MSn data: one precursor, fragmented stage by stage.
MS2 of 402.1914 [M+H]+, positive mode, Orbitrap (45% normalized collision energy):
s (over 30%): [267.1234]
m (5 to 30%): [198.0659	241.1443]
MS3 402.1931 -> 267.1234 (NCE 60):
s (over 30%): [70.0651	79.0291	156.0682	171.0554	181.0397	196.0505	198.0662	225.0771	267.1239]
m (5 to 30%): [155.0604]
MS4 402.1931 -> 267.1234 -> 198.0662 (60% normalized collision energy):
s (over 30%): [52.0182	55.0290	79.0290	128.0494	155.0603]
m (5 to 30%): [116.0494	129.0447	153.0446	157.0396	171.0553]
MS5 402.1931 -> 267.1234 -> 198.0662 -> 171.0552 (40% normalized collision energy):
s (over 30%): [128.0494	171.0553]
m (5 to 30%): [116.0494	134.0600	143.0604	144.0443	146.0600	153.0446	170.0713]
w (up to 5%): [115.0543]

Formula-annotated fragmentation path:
C23H24N5O2+ -(C8H9NO)-> C15H15N4O+ -(C4H7N)-> C11H8N3O+ -(CHN)-> C10H7N2O+
FORMULA	C23H23N5O2
SMILES	CC(=O)c1cccc(NC(=O)Nc2cccc(-c3ccc(N4CCCC4)nn3)c2)c1
NAME	3-(3-ACETYLPHENYL)-1-{3-[6-(PYRROLIDIN-1-YL)PYRIDAZIN-3-YL]PHENYL}UREA
